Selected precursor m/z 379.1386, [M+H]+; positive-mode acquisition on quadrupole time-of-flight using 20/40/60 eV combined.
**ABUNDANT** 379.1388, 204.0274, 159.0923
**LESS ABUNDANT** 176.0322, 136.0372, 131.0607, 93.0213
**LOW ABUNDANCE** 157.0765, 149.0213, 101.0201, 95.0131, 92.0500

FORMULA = C18H17F3N4O2
FRAGMENTS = 204.0274 C8H5F3NO2+; 176.0322 C7H5F3NO+; 131.0607 C8H7N2+
GROUPS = amide, benzene ring, pyridine, imidazole, trifluoromethyl
SMILES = n1c(CCCNC(=O)c2ccc(OCC(F)(F)F)nc2)[nH]c2ccccc12
NAME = N-[3-(1H-1,3-benzodiazol-2-yl)propyl]-6-(2,2,2-trifluoroethoxy)pyridine-3-carboxamide
